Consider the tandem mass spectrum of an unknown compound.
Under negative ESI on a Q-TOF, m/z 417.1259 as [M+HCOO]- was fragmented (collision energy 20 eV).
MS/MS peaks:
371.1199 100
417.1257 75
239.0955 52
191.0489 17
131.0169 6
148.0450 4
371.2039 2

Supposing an [M+HCOO]- ion, M works out to 417.1259 - 44.9982 = 372.1277 Da.
111 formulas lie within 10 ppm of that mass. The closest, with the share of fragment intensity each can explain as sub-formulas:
C17H25ClN2O3S +0.7 ppm, 99%
C23H17FN2O2 +0.8 ppm, 99%
C16H17FN8S -1.1 ppm, 99%
C10H16F4N8O3 -1.2 ppm, 99%
C18H20F4N2S -1.7 ppm, 99%
C17H25ClN2O3S and C23H17FN2O2 explain the fragments about equally well. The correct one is C17H25ClN2O3S (+0.7 ppm, RDBE 6).
The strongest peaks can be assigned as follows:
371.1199 C17H24ClN2O3S-, loss of formic acid from the adduct (CH2O2)
239.0955 C12H16ClN2O-, loss of C6H10O4S
191.0489 C6H11N2O3S-, loss of C12H15ClO2
148.0450 C5H10NO2S-, loss of C13H16ClNO3
131.0169 C5H7O2S-, loss of C13H19ClN2O3
Product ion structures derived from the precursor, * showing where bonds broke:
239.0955 *NC(=O)NCC(c1ccc(Cl)cc1)C(C)C
191.0489 *NC(=O)NCC1CCCS1(=O)=O
148.0450 *NCC1CCCS1(=O)=O
131.0169 *CC1CCCS1(=O)=O
The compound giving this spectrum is 1-[2-(4-chlorophenyl)-3-methylbutyl]-3-[(1,1-dioxo-1lambda6-thiolan-2-yl)methyl]urea, C17H25ClN2O3S, SMILES CC(C)C(CNC(=O)NCC1CCCS1(=O)=O)c1ccc(Cl)cc1.
